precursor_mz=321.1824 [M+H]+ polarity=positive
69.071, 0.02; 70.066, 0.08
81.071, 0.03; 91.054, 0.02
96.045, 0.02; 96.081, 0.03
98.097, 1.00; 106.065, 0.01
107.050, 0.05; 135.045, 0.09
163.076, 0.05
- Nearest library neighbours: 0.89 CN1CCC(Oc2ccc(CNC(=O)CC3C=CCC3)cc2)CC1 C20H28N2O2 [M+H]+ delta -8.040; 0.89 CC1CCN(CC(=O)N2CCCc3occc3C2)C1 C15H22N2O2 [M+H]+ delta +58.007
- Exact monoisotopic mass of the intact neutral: 320.1736
- Candidate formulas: C17H24N2O4 (+4.7 ppm), C12H22F2N6O2 (-6.6 ppm), C15H24N6S (-10.0 ppm); 27 CHNOPSFCl formulas within 10 ppm
- What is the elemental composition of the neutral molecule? C17H24N2O4
- Structure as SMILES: CCOC(=O)c1ccc(CNC(=O)N2CCCC(C)(O)C2)cc1
- Instrument: Bruker timsTOF Pro 2
- Collision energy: 40 eV
